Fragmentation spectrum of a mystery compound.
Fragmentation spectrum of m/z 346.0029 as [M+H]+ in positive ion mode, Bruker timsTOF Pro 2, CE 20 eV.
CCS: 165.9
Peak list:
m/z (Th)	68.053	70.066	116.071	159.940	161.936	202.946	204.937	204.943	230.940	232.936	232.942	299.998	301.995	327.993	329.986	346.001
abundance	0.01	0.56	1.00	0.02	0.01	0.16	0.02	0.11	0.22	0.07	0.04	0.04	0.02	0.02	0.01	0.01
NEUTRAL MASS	344.9960
PRECURSOR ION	C11H13BrN3O5+
FRAGMENTS	299.998 C10H11BrN3O3+; 230.940 C6H4BrN2O3+; 202.946 C5H4BrN2O2+; 116.071 C5H10NO2+; 70.066 C4H8N+
NEUTRAL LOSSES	CH2O2 (formic acid (or H2O + CO)) to 299.998
DIAGNOSTIC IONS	70.066 = pyrrolinium (proline/pyrrolidine immonium)
FORMULA	C11H12BrN3O5
RDBE	7
GROUPS	carboxylic acid; amide; pyrrolidine; pyrimidine; aryl bromide
SMILES	O=C(O)C1CCCN1C(=O)Cn1cc(Br)c(=O)[nH]c1=O
